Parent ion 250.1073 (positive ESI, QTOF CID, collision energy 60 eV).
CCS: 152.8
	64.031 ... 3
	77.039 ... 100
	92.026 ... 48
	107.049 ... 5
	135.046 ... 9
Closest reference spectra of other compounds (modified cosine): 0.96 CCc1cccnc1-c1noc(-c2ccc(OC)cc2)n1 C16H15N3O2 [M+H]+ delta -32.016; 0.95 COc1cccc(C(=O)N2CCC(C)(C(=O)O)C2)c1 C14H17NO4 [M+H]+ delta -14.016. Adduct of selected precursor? [M+H]+. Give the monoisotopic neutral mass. 249.1001. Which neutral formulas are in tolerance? C13H15NO4 (-0.3 ppm), C8H16ClN5O2 (+3.1 ppm), C7H16N5O3P (+3.8 ppm), C14H11N5 (-5.7 ppm); 10 CHNOPSFCl formulas within 10 ppm. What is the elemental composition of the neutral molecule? C13H15NO4. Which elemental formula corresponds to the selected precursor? C13H16NO4+. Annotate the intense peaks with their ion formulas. 107.049 C7H7O+; 92.026 C6H4O+; 77.039 C6H5+. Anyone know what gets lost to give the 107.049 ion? C6H9NO3. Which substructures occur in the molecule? carboxylic acid, amide, methoxy, benzene ring, pyrrolidine. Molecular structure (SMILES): COc1ccc(C(=O)N2CCCC2C(=O)O)cc1.
